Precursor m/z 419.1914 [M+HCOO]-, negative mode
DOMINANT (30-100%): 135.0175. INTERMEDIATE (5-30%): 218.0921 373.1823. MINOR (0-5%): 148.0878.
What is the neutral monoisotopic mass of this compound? 374.1930
Which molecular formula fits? C17H25F3N4O2
SMILES: C1C(NC(=O)N2CCC(n3ccc(C(F)(F)F)n3)CC2)CCOC1(C)C
Instrument: Bruker timsTOF Pro 2
Energy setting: 40 eV
CCS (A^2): 201.6
